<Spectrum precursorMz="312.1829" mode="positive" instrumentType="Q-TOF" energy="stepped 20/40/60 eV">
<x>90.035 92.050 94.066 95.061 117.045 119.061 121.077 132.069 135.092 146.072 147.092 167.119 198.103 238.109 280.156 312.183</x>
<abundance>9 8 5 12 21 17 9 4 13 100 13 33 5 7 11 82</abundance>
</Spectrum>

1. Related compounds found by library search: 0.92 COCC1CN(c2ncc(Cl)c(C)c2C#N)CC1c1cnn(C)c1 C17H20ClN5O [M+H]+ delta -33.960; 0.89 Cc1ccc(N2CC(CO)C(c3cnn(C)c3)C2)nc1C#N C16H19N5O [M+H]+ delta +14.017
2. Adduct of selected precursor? [M+H]+
3. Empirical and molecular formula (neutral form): C17H21N5O
4. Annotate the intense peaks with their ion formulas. 167.119 C9H15N2O+; 146.072 C8H8N3+; 135.092 C8H11N2+; 119.061 C7H7N2+; 117.045 C7H5N2+
5. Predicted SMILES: COCC1CN(c2nccc(C)c2C#N)CC1c1cnn(C)c1
